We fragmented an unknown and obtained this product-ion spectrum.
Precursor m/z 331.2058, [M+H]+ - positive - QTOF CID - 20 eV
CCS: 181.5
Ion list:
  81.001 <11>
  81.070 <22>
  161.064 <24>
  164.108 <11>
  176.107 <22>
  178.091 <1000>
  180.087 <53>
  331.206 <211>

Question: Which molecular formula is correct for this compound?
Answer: C16H30N2O3S
Question: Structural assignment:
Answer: CCC1CCCCC1NC(=O)NC1CCC(S(C)(=O)=O)CC1
Question: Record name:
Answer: 3-(2-ethylcyclohexyl)-1-[(1s,4s)-4-methanesulfonylcyclohexyl]urea
